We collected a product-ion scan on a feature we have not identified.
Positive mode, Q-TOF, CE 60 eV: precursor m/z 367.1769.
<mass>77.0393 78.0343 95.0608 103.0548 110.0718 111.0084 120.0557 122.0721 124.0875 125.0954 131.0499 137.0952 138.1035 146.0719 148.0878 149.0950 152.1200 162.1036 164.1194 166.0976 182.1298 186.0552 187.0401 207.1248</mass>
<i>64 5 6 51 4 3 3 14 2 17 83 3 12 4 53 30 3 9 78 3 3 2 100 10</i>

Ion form [M+H]+; neutral M computed as 367.1769 - 1.0073 = 366.1696.
Note: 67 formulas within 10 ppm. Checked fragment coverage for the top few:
C13H22N10OS -0.7 ppm, 100%
C20H22N4O3 +1.2 ppm, 100%
C17H23FN4O4 -1.9 ppm, 100%
C18H27N2O4P -3.3 ppm, 100%
C15H23ClN8O +3.5 ppm, 100%
Candidate C20H22N4O3 preferred (+1.2 ppm, RDBE 12); candidates such as C13H22N10OS achieve the same coverage only with more heteroatom kinds.
Identify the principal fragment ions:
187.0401 C11H7O3+, loss of C9H16N4
164.1194 C9H14N3+, loss of C11H9NO3
148.0878 C8H10N3+, loss of C12H13NO3
131.0499 C9H7O+, loss of C11H16N4O2
77.0393 C6H5+, loss of C14H18N4O3; phenyl
Note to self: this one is CC(C)c1nc2n(n1)CC(NC(=O)c1ccc(Oc3ccccc3)o1)CC2, C20H22N4O3.
